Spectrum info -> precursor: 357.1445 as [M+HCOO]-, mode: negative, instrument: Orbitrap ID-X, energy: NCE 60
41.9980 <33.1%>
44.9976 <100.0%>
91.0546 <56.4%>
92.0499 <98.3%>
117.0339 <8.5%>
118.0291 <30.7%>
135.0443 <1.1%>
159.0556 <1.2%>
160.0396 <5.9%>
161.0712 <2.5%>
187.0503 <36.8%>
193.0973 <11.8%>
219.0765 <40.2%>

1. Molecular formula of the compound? C18H20N2O3
2. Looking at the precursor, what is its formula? C19H21N2O5-
3. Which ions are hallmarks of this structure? 41.9980 = cyanate
4. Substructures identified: amide; methoxy; benzene ring
5. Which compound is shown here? N-(2-methoxyethyl)-3-[(phenylacetyl)amino]benzamide
6. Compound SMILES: COCCNC(=O)c1cccc(NC(=O)Cc2ccccc2)c1
